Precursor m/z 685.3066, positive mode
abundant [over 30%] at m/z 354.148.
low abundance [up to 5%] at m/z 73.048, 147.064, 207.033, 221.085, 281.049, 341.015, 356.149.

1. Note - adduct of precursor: [2M+Na]+
2. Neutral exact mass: 331.1584
3. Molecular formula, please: C19H22FNO3
4. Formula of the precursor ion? C38H44F2N2NaO6+
5. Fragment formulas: 354.148 C19H22FNNaO3+
6. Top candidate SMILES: COc1ccc(CCC(=O)N(C)Cc2ccccc2F)cc1OC
7. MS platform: Bruker timsTOF Pro 2
8. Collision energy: stepped 20/40/60 eV
9. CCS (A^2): 243.4
